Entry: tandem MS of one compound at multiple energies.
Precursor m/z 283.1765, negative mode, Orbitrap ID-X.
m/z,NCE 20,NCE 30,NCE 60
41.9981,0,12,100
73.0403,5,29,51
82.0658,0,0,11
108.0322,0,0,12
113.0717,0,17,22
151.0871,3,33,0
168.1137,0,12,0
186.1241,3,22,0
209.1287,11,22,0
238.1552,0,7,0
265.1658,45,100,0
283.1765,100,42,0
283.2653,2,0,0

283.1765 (C13H23N4O3-) dominates at low energy and 41.9981 (CNO-) at high energy.
adduct	[M-H]-
fragments	265.1658 C13H21N4O2-; 209.1287 C11H17N2O2-; 186.1241 C8H16N3O2-; 168.1137 C8H14N3O-; 151.0871 C8H11N2O-; 113.0717 C5H9N2O-; 82.0658 C5H8N-; 73.0403 C2H5N2O-
formula	C13H24N4O3
smiles	CC(C)CC(NC(=O)C1CCCN1)C(=O)NCC(N)=O
name	Melanostatin
reported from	Streptomyces clavifer
